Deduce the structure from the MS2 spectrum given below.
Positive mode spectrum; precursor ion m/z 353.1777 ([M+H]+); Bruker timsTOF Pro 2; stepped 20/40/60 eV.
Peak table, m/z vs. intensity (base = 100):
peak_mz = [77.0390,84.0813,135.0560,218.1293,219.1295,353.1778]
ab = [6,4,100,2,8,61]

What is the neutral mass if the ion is [M+H]+? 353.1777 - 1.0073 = 352.1704 Da.
Accurate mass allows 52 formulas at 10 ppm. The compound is C20H21FN4O (+1.4 ppm, 12 rings plus double bonds).
Main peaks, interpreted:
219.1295 C13H16FN2+, loss of C7H6N2O
135.0560 C7H7N2O+, loss of C13H15FN2
84.0813 C5H10N+, loss of C15H12FN3O; tetrahydropyridinium (piperidine type)
77.0390 C6H5+, loss of C14H17FN4O; phenyl
The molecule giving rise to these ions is O=C(c1n[nH]c2c1CCC2)N1CCC(c2c[nH]c3ccc(F)cc23)CC1 (C20H21FN4O).
